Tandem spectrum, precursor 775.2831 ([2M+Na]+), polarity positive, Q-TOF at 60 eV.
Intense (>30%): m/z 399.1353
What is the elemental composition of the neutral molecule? C19H24N2O4S
